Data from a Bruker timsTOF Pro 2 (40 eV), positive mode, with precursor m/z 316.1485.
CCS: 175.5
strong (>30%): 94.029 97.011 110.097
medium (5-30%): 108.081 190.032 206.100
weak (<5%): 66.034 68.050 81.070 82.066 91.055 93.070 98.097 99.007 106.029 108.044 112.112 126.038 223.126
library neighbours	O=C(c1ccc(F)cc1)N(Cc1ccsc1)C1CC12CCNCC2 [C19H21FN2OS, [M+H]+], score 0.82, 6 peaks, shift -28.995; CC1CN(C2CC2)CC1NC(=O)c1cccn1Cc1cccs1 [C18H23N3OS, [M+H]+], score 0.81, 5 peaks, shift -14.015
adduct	[M+H]+
formula	C17H21N3OS
smiles	c1[nH]ccc1C(=O)N(Cc1ccsc1)C1CC12CCNCC2
